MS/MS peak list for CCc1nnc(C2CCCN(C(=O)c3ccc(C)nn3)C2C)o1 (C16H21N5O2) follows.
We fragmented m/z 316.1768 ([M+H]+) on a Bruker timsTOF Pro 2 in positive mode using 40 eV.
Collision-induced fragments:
strong (>30%): 179.119 [C10H15N2O+] 153.103 [C8H13N2O+]
medium (5-30%): 242.141 [C13H16N5+] 166.098 [C8H12N3O+] 121.040 [C6H5N2O+]
weak (<5%): 222.124 [C11H16N3O2+] 191.094 190.135 [C11H16N3+] 179.083 [C9H11N2O2+] 151.087 [C8H11N2O+] 125.072 [C6H9N2O+] 124.077 [C7H10NO+] 123.092 [C7H11N2+] 108.081 [C7H10N+] 96.081 [C6H10N+] 95.061 [C5H7N2+] 93.045 [C5H5N2+] 81.070 [C6H9+] 79.055 [C6H7+]
